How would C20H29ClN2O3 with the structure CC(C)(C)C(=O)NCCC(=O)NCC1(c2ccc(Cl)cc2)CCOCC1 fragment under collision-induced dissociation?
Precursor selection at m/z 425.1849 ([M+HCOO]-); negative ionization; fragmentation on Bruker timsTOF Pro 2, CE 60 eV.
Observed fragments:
S [above 30% of base peak]:
129.0700 [C10H9-]; 159.0815 [C11H11O-]; 195.0580 [C11H12ClO-]
M [5-30%]:
100.0761 [C5H10NO-]
W [below 5%]:
117.0442; 165.0487 [C10H10Cl-]; 193.0412
